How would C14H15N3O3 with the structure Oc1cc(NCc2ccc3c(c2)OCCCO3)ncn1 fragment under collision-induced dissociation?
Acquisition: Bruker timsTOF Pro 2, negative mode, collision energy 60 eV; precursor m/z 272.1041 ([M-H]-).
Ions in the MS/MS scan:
> 30 % at m/z 108.0201 [C4H2N3O-]; 109.0283 [C6H5O2-].
5–30 % at m/z 65.9987; 82.0175; 120.0210; 133.0517; 156.0457; 158.0492.
